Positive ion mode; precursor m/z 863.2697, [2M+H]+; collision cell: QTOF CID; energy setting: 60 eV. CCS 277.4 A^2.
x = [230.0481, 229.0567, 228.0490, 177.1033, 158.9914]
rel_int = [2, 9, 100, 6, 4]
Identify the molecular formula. C21H22FN3O4S
Elucidated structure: O=C(Nc1cccc(N2CCCC2=O)c1)C1CCCN1S(=O)(=O)c1ccc(F)cc1
